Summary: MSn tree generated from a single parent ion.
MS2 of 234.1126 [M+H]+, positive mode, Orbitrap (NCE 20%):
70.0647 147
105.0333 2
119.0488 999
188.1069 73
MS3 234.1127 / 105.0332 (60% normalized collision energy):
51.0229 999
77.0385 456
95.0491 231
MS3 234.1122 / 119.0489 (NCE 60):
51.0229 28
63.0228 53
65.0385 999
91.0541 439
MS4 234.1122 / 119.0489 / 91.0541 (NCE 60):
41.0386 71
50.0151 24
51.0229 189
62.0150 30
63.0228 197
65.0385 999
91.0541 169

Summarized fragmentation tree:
C13H16NO3+, minus C6H11NO2 gives C7H5O+
C13H16NO3+, minus C5H9NO2 gives C8H7O+, minus CO gives C7H7+
Which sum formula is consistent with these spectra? C13H15NO3. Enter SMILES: Cc1cccc(C(=O)NC2(C(=O)O)CCC2)c1.
